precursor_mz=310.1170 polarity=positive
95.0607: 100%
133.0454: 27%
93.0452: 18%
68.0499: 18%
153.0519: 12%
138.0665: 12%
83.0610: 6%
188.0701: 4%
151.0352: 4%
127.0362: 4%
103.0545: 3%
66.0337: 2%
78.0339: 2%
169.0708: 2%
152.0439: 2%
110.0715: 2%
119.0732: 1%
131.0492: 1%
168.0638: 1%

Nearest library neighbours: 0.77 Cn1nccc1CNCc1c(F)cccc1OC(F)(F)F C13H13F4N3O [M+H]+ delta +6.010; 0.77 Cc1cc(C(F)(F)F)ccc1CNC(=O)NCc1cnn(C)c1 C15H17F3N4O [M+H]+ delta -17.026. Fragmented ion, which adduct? [M+H]+. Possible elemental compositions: C15H14F3N3O (+2.7 ppm), C9H16FN5O6 (+4.1 ppm), C11H20ClF4NO2 (-6.9 ppm); 40 CHNOPSFCl formulas within 10 ppm. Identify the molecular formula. C15H14F3N3O. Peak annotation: 133.0454 C9H6F+, 95.0607 C5H7N2+, 93.0452 C5H5N2+. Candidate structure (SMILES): c1nc(C(=O)NC(C)c2cccc(C(F)(F)F)c2)cnc1C. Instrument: Bruker timsTOF Pro 2. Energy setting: 60 eV. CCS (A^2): 180.1.
